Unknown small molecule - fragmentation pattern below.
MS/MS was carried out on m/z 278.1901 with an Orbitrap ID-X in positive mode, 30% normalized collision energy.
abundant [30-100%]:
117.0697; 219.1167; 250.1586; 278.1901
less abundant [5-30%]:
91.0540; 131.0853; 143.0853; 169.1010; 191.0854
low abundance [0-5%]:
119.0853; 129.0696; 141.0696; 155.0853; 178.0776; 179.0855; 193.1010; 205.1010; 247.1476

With [M+H]+ as the ion type, we get M = 278.1901 - 1.0073 = 277.1828.
Searched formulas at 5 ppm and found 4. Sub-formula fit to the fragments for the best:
C10H21F2N7 +0.6 ppm, 56%
C20H23N -0.8 ppm, 100%
C12H27N3O2S +1.5 ppm, 42%
C17H24FNO -4.9 ppm, 27%
Highest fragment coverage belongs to C20H23N, which deviates by -0.8 ppm and has RDBE 10.
Interpreting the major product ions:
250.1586 C18H20N+, loss of ethylene (C2H4)
219.1167 C17H15+, loss of C3H9N
169.1010 C13H13+, loss of C7H11N
117.0697 C9H9+, loss of C11H15N
91.0540 C7H7+, loss of C13H17N; benzyl/tropylium
Which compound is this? maprotiline, C20H23N, SMILES c12ccccc1C1(CCCNC)CCC2c2ccccc21.
Chemical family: Anthracenes
